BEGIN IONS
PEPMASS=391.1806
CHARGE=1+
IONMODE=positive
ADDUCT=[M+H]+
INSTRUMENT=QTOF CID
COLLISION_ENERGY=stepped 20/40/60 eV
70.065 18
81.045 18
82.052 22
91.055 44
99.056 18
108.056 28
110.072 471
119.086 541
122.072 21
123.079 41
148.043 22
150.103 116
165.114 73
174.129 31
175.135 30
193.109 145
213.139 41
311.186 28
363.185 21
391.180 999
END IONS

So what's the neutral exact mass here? 390.1726. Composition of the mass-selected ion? C19H27N4O3S+. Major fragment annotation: 193.109 C9H13N4O+, 165.114 C8H13N4+, 150.103 C8H12N3+, 119.086 C9H11+, 110.072 C5H8N3+. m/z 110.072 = C5H8N3+. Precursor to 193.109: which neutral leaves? C10H14O2S. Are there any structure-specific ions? 91.055 = benzyl/tropylium. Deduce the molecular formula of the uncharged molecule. C19H26N4O3S. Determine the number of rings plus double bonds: 9. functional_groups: lactam; sulfonamide; benzene ring; pyrazole. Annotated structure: Cc1cc(C)cc(CN(C2CCCN(c3ccnn3C)C2=O)S(C)(=O)=O)c1.
